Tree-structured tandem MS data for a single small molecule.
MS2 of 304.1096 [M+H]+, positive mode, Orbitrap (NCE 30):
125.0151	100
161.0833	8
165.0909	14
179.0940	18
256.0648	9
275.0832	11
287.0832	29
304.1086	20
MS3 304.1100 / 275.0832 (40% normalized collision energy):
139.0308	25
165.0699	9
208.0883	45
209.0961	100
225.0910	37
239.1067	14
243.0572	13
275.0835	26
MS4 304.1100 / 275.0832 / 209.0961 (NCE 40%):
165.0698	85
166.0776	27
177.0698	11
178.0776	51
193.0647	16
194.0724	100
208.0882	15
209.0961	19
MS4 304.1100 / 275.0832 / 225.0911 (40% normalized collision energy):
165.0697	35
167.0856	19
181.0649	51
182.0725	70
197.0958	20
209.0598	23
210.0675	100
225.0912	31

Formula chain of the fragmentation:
C17H19ClNO2+, minus CH3N gives C16H16ClO2+, minus CH3ClO gives C15H13O+
C17H19ClNO2+, minus CH3N gives C16H16ClO2+, minus CH3Cl gives C15H13O2+
Which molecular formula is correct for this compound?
C17H18ClNO2
Structure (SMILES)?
COc1cc2c(cc1OC)C(c1ccc(Cl)cc1)NCC2
Compound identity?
1-(4-chlorophenyl)-6,7-dimethoxy-1,2,3,4-tetrahydroisoquinoline
